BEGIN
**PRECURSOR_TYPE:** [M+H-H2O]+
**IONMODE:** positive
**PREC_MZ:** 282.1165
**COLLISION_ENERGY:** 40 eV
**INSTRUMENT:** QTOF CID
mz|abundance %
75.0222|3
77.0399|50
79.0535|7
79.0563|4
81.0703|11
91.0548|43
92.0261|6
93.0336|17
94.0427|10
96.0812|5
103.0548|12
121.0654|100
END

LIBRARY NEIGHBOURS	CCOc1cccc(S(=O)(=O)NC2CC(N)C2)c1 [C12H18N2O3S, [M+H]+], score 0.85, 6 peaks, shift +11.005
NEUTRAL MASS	299.1191
CANDIDATE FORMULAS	C13H19FN3O2P (-0.3 ppm), C14H21NO4S (+2.2 ppm), C12H18FN5OS (-6.1 ppm); 28 CHNOPSFCl formulas within 10 ppm
FORMULA	C14H21NO4S
DIAGNOSTIC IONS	77.0399 = phenyl
SMILES	CCOc1cccc(S(=O)(=O)NCC2CCCC2O)c1
